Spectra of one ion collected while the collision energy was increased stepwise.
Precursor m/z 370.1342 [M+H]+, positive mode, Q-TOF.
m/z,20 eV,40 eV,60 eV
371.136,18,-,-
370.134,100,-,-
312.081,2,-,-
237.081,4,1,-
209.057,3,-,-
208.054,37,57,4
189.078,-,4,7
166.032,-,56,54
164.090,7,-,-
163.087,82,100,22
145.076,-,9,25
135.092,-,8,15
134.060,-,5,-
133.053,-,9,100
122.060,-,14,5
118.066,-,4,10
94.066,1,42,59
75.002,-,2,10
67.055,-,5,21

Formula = C18H19N5O2S
Smiles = COc1ccc(-c2nsc(NC(=O)c3cnc(C)nc3C(C)C)n2)cc1
